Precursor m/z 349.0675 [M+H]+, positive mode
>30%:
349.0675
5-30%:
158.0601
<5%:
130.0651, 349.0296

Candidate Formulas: C16H16N2O3S2 (0.0 ppm), C11H9ClN10O2 (+1.1 ppm), C10H19Cl2FN4O2S (+3.6 ppm), C13H14F6O2S (-4.7 ppm), C16H10F6O2 (+5.0 ppm); 67 CHNOPSFCl formulas within 5 ppm
Formula: C16H16N2O3S2
Smiles: CCc1ccc(S(=O)(=O)NCc2cccnc2-c2ccco2)s1
Instrument: Orbitrap ID-X
Collision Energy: 20% (normalized)
